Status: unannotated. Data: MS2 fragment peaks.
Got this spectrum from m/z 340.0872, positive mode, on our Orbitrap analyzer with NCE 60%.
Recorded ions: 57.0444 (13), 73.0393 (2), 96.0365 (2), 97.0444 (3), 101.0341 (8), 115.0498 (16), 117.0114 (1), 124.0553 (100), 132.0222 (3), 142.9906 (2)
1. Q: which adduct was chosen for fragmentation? [M+H]+
2. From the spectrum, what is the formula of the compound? C13H14FN5O3S
3. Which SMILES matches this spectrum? CNC(=O)NC(=O)CSc1nnc(CNc2ccc(F)cc2)o1
